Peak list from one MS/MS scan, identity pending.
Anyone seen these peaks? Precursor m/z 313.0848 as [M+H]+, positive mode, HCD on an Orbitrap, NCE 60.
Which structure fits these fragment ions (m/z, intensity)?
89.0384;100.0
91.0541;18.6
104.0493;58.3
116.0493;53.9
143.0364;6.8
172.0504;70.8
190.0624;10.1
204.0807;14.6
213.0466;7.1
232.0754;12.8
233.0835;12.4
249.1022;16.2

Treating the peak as [M+H]+ leaves a neutral of 313.0848 - 1.0073 = 312.0775 Da.
33 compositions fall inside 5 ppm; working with C16H13ClN4O (-0.8 ppm; RDBE 12).
How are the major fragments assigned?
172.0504 C9H6N3O+, loss of C7H8ClN
116.0493 C8H6N+, loss of C8H8ClN3O
104.0493 C7H6N+, loss of C9H8ClN3O
91.0541 C7H7+, loss of C9H7ClN4O
89.0384 C7H5+, loss of C9H9ClN4O
Fragment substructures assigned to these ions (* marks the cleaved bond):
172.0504 *C(=O)c1n[nH]nc1-c1ccccc1
104.0493 *Nc1ccc(C)c(*)c1
91.0541 *c1ccc(C)c(*)c1
89.0384 *c1ccc(C)c(*)c1
Record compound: N-(3-chloro-4-methylphenyl)-4-phenyl-1H-1,2,3-triazole-5-carboxamide [C16H13ClN4O] Cc1ccc(NC(=O)c2n[nH]nc2-c2ccccc2)cc1Cl
